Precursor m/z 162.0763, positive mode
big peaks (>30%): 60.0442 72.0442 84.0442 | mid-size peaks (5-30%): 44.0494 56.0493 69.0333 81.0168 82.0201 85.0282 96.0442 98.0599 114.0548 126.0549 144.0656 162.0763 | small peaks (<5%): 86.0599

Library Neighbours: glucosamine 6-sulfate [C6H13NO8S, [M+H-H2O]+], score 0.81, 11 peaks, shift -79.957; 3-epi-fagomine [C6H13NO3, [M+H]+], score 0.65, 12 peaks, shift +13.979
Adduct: [M+H-H2O]+
Formula: C6H13NO5
Fragments: 85.0282 C4H5O2+, 84.0442 C4H6NO+, 72.0442 C3H6NO+, 60.0442 C2H6NO+, 44.0494 C2H6N+
Class: Carbohydrates and carbohydrate conjugates
Groups: aldehyde, alcohol, primary amine
Smiles: NC(C=O)C(O)C(O)C(O)CO
Reported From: Escherichia coli
Instrument: Orbitrap ID-X
Collision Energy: 20% (normalized)
